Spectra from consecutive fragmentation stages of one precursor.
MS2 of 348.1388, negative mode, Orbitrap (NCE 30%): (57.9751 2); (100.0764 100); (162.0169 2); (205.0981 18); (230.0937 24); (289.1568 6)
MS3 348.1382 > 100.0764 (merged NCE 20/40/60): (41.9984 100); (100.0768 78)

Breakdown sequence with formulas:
C17H22N3O3S- -(C12H12N2O2S)-> C5H10NO-
1. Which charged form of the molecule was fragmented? [M-H]-
2. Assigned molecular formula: C17H23N3O3S
3. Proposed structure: CC(C)(C)C(=O)NC(=S)Nc1ccc(C(=O)N2CCOCC2)cc1
